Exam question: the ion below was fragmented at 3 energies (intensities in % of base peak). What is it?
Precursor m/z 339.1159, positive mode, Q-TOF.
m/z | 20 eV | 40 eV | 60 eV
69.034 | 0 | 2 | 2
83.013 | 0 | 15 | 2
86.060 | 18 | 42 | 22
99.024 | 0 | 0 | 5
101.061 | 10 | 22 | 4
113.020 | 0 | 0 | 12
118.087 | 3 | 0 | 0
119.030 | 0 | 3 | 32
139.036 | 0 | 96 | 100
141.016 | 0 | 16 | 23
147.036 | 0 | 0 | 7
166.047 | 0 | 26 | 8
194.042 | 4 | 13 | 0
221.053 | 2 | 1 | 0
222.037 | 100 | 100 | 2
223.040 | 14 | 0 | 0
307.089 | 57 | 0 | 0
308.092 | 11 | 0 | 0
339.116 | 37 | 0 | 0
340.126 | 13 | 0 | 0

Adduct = [M+H]+
Formula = C16H16F2N2O4
Smiles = COC(=O)CCCNC(=O)Cc1coc(-c2ccc(F)c(F)c2)n1
